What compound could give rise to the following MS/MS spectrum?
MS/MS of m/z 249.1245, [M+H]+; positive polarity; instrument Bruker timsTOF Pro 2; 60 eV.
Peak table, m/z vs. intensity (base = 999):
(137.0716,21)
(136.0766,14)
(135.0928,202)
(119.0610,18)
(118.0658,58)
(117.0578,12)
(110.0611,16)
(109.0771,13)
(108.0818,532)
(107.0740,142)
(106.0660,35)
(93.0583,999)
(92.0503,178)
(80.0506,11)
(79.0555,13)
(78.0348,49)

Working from [M+H]+: M = 249.1245 - 1.0073 = 248.1172 Da.
Neutral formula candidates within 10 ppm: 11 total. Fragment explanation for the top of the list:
C13H16N2O3 +4.6 ppm, 100%
C11H13FN6 -5.4 ppm, 99%
C7H17N6O2P +8.7 ppm, 99%
Under C13H16N2O3, m/z 110.0611 reads as C6H8NO+; under C11H13FN6 it has no valid formula.
Note: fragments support C13H16N2O3 best. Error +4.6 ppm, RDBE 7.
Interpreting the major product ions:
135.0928 C8H11N2+, loss of C5H6O3
93.0583 C6H7N+, loss of C7H10NO3
92.0503 C6H6N+, loss of C7H11NO3
78.0348 C5H4N+, loss of C8H13NO3
The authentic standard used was 2-[3-(2-methylpyridine-4-amido)cyclobutyl]acetic acid, C13H16N2O3, SMILES c1cc(C(=O)NC2CC(CC(=O)O)C2)cc(C)n1.
